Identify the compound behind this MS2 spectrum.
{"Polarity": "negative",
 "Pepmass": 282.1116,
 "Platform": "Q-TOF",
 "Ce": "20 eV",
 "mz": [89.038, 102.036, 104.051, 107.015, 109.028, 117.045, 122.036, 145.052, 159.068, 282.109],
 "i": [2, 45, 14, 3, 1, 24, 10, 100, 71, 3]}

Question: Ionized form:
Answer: [M-H]-
Question: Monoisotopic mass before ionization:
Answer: 283.1182
Question: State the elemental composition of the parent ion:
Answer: C13H12N7O-
Question: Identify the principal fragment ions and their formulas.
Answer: 159.068 C8H7N4-; 145.052 C7H5N4-; 122.036 C5H4N3O-
Question: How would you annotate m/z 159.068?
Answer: C8H7N4-
Question: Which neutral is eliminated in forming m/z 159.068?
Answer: C5H5N3O
Question: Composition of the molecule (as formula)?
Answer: C13H13N7O
Question: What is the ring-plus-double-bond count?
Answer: 11
Question: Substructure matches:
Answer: amide, benzene ring, pyrazole
Question: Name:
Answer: N-(1-methyl-1H-pyrazol-4-yl)-2-(5-phenyl-2H-1,2,3,4-tetrazol-2-yl)acetamide
Question: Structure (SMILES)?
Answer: Cn1cc(NC(=O)Cn2nnc(-c3ccccc3)n2)cn1
